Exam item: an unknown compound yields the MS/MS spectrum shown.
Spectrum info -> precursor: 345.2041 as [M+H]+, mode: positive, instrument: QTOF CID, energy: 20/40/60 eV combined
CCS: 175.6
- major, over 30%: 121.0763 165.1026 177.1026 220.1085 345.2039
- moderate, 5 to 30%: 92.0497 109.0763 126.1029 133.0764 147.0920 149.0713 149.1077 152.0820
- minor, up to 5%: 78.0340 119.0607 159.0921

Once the [M+H]+ adduct is accounted for, M = 345.2041 - 1.0073 = 344.1968 Da.
38 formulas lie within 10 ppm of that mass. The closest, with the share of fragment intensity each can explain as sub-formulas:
C14H25FN6O3 -1.1 ppm, 82%
C17H24N6O2 +2.2 ppm, 100%
C15H29N4O3P -2.6 ppm, 82%
C16H29ClN4O2 -3.1 ppm, 49%
C14H28N6O2S -7.6 ppm, 82%
The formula C17H24N6O2 best accounts for the observed fragments, at +2.2 ppm and RDBE 9.
Peak-by-peak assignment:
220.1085 C11H14N3O2+, loss of C6H11N3
177.1026 C10H13N2O+, loss of C7H12N4O
165.1026 C9H13N2O+, loss of C8H12N4O
121.0763 C7H9N2+, loss of C10H16N4O2
92.0497 C6H6N+, loss of C11H19N5O2
Cleavage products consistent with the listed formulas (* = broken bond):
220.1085 *C(=O)NCc1cccnc1N1CCOCC1
177.1026 *Cc1cccnc1N1CCOCC1
165.1026 *c1cccnc1N1CCOCC1
92.0497 *Cc1cccnc1*
Answer: C17H24N6O2, Cn1cc(CCNC(=O)NCc2cccnc2N2CCOCC2)cn1
